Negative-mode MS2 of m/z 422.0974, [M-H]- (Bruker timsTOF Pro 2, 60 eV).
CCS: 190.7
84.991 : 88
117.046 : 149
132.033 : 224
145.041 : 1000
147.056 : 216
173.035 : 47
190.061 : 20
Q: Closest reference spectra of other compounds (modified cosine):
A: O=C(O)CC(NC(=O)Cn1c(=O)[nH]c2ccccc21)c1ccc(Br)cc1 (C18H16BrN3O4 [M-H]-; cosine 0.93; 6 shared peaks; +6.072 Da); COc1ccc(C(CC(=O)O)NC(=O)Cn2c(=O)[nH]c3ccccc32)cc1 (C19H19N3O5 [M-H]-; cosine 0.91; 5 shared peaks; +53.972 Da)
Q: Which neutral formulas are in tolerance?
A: C19H16F3N3O5 (+1.1 ppm), C11H20F3N5O7S (+2.7 ppm), C17H21N5O4S2 (+2.8 ppm), C12H28Cl2N5O3PS (+4.5 ppm), C20H15F2N7S (-7.3 ppm); 218 CHNOPSFCl formulas within 10 ppm
Q: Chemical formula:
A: C19H16F3N3O5
Q: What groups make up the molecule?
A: carboxylic acid, amide, benzene ring, imidazole, trifluoromethyl
Q: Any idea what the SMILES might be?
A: O=C(O)CC(NC(=O)Cn1c(=O)[nH]c2ccccc21)c1ccc(OC(F)(F)F)cc1
